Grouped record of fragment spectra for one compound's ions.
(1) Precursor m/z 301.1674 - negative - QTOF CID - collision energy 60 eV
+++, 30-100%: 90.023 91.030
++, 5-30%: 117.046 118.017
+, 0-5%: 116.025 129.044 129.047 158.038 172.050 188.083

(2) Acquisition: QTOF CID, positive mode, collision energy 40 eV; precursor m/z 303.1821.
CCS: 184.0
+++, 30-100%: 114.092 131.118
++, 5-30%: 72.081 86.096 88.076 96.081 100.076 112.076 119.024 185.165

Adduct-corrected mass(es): 302.1747 from 301.1674 as [M-H]-, 302.1748 from 303.1821 as [M+H]+.
Formula	C16H22N4O2
Fragments	from the [M+H]+ precursor, 185.165 C10H21N2O+; 131.118 C6H15N2O+; 114.092 C6H12NO+; 112.076 C6H10NO+; 88.076 C4H10NO+
Smiles	CN1CCOC(CN(CC2CC2)C(=O)c2cc(C#N)c[nH]2)C1
